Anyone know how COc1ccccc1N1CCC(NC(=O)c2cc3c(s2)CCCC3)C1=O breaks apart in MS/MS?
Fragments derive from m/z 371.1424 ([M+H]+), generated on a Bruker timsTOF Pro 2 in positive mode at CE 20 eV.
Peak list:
strong (>30%): 165.0376 [C9H9OS+] 371.1436 [C20H23N2O3S+]
medium (5-30%): 167.0345 190.0873 [C11H12NO2+] 233.0935 [C12H13N2O3+] 353.1333 [C20H21N2O2S+]
weak (<5%): 325.1368 [C19H21N2OS+]
